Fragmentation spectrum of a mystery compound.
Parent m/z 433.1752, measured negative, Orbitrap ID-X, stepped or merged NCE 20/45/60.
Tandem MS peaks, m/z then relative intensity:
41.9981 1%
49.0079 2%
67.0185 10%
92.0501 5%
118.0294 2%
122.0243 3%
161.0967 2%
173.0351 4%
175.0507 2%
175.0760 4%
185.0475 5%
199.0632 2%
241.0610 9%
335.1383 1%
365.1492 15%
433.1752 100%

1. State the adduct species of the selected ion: [M-H]-
2. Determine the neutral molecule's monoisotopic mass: 434.1842
3. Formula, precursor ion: C25H25N2O5-
4. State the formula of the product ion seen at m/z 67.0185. C4H3O-
5. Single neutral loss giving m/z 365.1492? C4H4O
6. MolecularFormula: C25H26N2O5
7. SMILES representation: c1(C2(CNC(=O)c3ccc(NC(=O)c4ccco4)cc3)CCOCC2)ccc(OC)cc1
